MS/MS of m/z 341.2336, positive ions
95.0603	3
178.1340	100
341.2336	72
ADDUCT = [M+H]+
FORMULA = C20H28N4O
SMILES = CC(C)c1ccccc1NC(=O)CN1CCC(Cc2cnn(C)c2)C1
INSTRUMENT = Orbitrap ID-X
COLLISION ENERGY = 20% (normalized)
